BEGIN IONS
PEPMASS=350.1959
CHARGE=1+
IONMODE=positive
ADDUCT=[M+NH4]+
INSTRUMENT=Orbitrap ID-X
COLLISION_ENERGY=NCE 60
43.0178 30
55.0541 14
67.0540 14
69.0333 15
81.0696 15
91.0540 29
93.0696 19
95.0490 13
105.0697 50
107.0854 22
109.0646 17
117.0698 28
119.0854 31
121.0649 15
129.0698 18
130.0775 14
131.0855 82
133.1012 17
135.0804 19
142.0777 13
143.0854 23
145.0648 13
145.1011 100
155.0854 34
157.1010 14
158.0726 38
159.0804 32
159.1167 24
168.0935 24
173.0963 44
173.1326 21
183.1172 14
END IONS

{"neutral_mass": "332.1624", "precursor_ion": "C19H28NO5+", "fragments": "173.0963 C12H13O+; 158.0726 C11H10O+; 145.1011 C11H13+; 131.0855 C10H11+; 105.0697 C8H9+", "formula": "C19H24O5", "rdbe": "8", "class": "Terpene lactones", "np_class": "Terpenoids > Sesquiterpenoids > Pseudoguaiane sesquiterpenoids", "groups": "ester; lactone; ketone", "smiles": "C=C(C)C(=O)OC1C2C(CC(C)C3C=CC(=O)C31C)OC(=O)C2C", "name": "Arnicolide D"}
